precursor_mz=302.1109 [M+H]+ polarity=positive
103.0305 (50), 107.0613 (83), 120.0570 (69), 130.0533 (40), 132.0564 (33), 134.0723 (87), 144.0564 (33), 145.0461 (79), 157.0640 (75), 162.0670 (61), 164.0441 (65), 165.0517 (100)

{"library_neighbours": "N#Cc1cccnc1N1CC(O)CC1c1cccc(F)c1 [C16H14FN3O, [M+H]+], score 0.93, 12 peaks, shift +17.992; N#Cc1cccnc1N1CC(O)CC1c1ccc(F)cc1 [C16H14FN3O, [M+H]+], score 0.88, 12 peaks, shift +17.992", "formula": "C16H13F2N3O", "groups": "alcohol, nitrile, benzene ring, pyridine, pyrrolidine, aryl fluoride", "smiles": "N#Cc1cccnc1N1CC(O)CC1c1ccc(F)c(F)c1", "instrument": "Bruker timsTOF Pro 2", "collision_energy": "40 eV", "ccs": "166.8"}
